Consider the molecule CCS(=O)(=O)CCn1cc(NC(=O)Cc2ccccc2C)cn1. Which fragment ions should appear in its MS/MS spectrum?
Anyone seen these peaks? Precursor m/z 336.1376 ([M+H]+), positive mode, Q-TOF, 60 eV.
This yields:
74.9906 , 12 "C2H3OS+"
77.0393 , 13 "C6H5+"
79.0551 , 12 "C6H7+"
83.0488 , 23
91.0548 , 3 "C7H7+"
93.0011 , 20 "C2H5O2S+"
96.0567 , 3 "C4H6N3+"
103.0549 , 14 "C8H7+"
104.0620 , 10 "C8H8+"
105.0704 , 100 "C8H9+"
131.0491 , 4 "C9H7O+"
132.0572 , 7 "C7H6N3+"
Ion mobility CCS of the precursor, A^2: 186.4
